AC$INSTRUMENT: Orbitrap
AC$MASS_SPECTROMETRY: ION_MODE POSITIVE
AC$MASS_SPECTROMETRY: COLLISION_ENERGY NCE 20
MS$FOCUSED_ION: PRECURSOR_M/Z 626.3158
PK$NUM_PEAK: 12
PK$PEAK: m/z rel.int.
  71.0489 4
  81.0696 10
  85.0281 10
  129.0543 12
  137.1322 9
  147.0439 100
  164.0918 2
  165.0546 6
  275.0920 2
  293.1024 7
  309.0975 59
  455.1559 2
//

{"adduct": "[M+NH4]+", "formula": "C31H44O12", "smiles": "CC(C)=CCCC(C)=CCOC1OC(CO)C(OC(=O)C=Cc2ccc(O)cc2)C(OC2OC(C)C(O)C(O)C2O)C1O", "name": "ligurobustoside C"}
